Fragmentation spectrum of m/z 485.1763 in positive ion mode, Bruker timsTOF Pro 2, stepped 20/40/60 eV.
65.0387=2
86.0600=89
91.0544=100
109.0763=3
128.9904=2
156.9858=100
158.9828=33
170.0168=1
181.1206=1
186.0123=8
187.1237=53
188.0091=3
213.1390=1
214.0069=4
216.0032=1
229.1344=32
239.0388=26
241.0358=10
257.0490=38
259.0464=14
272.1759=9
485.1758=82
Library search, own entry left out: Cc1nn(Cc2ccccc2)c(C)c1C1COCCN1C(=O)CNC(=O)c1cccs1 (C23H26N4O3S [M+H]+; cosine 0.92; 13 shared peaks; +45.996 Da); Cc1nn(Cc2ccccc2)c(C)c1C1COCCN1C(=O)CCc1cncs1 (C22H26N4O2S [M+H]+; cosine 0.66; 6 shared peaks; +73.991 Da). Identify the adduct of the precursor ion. [M+H]+. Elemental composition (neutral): C25H26ClFN4O3. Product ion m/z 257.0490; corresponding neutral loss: C14H16N2O. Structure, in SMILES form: Cc1nn(Cc2ccccc2)c(C)c1C1COCCN1C(=O)CNC(=O)c1c(F)cccc1Cl.
